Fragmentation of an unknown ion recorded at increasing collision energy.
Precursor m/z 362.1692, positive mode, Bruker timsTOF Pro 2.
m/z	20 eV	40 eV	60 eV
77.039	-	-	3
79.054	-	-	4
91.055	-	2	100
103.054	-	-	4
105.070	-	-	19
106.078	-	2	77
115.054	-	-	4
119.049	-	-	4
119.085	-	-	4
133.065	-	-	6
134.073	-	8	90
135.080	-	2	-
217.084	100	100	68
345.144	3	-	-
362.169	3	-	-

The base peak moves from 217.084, C11H12F3O+, at the lowest energy to 91.055, C7H7+, at the highest.
1. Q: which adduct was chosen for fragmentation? [M+H]+
2. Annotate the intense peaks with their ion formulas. 217.084 C11H12F3O+; 91.055 C7H7+
3. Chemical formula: C16H22F3N3O3
4. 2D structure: O=C(NC(N)=O)C(C)N(C)Cc1cc(C)c(OCC(F)(F)F)c(C)c1
